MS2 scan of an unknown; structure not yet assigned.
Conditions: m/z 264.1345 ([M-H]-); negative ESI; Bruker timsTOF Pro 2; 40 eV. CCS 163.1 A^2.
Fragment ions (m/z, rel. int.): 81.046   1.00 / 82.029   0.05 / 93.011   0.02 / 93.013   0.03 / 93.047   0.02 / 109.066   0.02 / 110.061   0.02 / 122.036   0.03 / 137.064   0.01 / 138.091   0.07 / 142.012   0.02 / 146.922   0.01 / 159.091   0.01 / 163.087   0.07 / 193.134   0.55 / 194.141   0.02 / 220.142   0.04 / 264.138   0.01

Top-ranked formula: C13H19N3O3
Functional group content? carboxylic acid, amide, piperidine, pyrazole
Deduced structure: Cn1cc(C(=O)N2CCCCC2CCC(=O)O)cn1
